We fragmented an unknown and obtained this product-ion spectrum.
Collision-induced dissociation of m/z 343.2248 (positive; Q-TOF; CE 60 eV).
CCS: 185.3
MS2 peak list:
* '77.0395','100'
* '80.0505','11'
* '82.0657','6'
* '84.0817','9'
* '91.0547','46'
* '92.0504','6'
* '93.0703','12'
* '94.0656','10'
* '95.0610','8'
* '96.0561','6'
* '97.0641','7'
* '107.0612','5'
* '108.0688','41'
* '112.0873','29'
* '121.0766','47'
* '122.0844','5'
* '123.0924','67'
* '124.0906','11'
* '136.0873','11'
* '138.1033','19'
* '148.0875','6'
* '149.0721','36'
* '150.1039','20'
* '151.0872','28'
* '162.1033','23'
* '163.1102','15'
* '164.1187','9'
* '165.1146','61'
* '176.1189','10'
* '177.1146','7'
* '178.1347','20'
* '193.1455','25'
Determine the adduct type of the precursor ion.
[M+H]+
Ion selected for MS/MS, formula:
C18H27N6O+
Can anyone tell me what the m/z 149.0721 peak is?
C8H9N2O+
Assign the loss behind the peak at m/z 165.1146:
C10H14N2O
Neutral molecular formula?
C18H26N6O
Q: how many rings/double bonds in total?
9
Detected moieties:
amide; piperidine
Predicted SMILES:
CCc1nnc(C)cc1C(=O)N1CCCCC1c1n[nH]c(C(C)C)n1
